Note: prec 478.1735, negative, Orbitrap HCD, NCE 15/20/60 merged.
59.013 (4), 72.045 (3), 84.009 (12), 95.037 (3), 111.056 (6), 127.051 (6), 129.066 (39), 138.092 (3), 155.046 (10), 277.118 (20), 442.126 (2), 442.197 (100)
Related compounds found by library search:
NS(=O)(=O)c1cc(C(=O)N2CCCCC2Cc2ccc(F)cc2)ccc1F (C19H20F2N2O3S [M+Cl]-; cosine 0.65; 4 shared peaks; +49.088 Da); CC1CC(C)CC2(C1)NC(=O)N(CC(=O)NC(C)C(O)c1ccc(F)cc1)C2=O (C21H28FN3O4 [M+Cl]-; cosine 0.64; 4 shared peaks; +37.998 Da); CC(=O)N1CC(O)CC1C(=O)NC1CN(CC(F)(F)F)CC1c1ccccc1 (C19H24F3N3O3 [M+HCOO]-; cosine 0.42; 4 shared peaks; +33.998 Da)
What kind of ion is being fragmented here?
[M+Cl]-
So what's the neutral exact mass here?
443.2056
Predicted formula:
C23H29N3O6
Looking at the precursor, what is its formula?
C23H29ClN3O6-
Assign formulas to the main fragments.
442.197 C23H28N3O6-; 277.118 C14H17N2O4-; 129.066 C5H9N2O2-
Top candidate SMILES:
O=C(C(c1cc(C)no1)C(C)C)N1CC(O)CC1C(=O)NC(CC(=O)O)c1ccccc1
Name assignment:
VHL Ligand 8
